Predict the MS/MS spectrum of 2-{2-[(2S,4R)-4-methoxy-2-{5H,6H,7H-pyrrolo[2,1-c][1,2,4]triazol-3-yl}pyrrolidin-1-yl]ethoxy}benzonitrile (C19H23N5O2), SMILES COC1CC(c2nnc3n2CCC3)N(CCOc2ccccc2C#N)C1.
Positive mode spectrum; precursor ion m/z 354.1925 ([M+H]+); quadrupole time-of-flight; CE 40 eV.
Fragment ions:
Big peaks [30-100%]	213.1028
Mid-size peaks [5-30%]	245.1290 94.0657
Small peaks [0-5%]	96.0811 110.0719
Ion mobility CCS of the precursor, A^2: 180.2
